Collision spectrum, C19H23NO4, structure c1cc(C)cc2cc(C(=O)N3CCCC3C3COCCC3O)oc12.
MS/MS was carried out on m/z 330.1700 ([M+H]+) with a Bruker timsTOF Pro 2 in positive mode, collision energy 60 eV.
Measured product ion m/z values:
77.039:15 79.054:2 91.054:3 103.055:76 159.045:100
CCS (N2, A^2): 179.5
